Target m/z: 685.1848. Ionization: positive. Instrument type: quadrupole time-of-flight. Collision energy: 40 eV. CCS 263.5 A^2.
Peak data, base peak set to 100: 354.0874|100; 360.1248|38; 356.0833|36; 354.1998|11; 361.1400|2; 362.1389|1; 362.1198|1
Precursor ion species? [2M+Na]+
Top-ranked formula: C18H18ClNO3
Which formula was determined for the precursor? C36H36Cl2N2NaO6+
